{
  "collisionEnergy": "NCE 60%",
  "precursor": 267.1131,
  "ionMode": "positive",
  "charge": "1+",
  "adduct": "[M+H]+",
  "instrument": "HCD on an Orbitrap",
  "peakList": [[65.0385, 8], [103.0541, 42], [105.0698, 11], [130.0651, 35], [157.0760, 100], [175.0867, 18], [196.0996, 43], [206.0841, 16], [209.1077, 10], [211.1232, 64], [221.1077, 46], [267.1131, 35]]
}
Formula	C16H14N2O2
Precursor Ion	C16H15N2O2+
Smiles	Cc1cc2ncc(-c3ccc(O)c(O)c3)nc2cc1C
Name	Tyrphostin AG1433
